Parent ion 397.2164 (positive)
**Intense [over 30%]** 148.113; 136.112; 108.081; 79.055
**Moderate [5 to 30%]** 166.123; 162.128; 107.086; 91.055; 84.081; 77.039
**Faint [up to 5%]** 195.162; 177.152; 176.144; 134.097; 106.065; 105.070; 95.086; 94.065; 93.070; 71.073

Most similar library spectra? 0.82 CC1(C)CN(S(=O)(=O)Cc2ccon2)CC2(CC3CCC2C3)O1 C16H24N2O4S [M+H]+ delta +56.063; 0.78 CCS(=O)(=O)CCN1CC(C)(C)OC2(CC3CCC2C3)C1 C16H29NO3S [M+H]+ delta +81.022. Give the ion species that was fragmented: [M+H]+. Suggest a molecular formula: C20H32N2O4S. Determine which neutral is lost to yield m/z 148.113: C10H19NO4S. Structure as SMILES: CC1(C)CN(S(=O)(=O)Cc2cc(C(C)(C)C)on2)CC2(CC3CCC2C3)O1. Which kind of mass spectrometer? Bruker timsTOF Pro 2. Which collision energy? 60 eV. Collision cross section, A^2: 190.5.
